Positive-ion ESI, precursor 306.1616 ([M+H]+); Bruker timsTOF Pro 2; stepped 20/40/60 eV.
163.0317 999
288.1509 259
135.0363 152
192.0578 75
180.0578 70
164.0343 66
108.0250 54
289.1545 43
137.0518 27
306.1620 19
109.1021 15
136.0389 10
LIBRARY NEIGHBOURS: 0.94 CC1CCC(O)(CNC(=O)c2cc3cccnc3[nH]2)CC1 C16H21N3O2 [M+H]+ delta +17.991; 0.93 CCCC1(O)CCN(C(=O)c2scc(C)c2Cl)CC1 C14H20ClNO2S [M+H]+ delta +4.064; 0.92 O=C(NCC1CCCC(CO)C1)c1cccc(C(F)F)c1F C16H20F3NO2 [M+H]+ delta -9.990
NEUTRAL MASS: 305.1540
CANDIDATE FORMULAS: C9H20FN9S (-1.0 ppm), C16H20FN3O2 (+1.2 ppm), C11H23F4N3S (-1.8 ppm); 20 CHNOPSFCl formulas within 10 ppm
FORMULA: C16H20FN3O2
SMILES: C1CCCC(O)C1CCNC(=O)c1ccc2[nH]cnc2c1F
NAME: rac-4-fluoro-N-{2-[(1R,2R)-2-hydroxycyclohexyl]ethyl}-1H-1,3-benzodiazole-5-carboxamide
